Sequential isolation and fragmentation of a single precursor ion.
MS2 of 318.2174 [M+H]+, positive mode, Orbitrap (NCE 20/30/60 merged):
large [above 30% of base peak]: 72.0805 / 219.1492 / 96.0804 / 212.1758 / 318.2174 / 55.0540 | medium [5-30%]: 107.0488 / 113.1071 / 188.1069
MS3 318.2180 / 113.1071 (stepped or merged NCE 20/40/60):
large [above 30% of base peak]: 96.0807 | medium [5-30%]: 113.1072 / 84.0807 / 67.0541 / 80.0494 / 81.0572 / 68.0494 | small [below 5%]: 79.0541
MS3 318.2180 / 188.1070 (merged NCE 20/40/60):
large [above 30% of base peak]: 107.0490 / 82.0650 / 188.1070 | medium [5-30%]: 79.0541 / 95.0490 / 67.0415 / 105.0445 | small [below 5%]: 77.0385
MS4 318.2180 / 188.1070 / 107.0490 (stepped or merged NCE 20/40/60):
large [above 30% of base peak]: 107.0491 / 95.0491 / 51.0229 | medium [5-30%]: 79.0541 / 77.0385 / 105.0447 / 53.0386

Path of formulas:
C18H28N3O2+, minus C12H15NO2 gives C6H13N2+
C18H28N3O2+, minus C6H14N2O gives C12H14NO+, minus C5H7N gives C7H7O+
FORMULA: C18H27N3O2
SMILES: CC(C)C(N)C(=O)N1CCC2(CC1)CNCc1ccccc1O2
